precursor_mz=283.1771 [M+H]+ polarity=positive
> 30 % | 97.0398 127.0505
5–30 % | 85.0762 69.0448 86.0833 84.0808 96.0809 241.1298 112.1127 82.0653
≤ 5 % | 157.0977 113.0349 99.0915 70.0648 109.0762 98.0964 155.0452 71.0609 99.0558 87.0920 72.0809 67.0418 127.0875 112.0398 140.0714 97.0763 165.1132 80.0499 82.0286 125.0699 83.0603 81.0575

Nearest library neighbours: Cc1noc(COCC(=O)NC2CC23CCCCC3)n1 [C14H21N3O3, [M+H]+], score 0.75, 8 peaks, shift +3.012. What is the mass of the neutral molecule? 282.1692. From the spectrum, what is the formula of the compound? C13H22N4O3. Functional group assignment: amide; tertiary amine; pyrrolidine. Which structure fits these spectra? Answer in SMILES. Cc1noc(COCC(=O)N2CC(C)C(N(C)C)C2)n1. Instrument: Bruker timsTOF Pro 2. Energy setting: 40 eV. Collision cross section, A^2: 158.4.
